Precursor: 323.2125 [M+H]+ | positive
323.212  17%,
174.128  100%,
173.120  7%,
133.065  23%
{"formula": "C21H26N2O", "fragments": "174.128 C12H16N+; 173.120 C12H15N+; 133.065 C9H9O+", "smiles": "Cc1ccc(C(=O)NCCc2ccc3c(c2)CCCN3C)cc1C", "instrument": "Orbitrap ID-X", "collision_energy": "NCE 20%"}
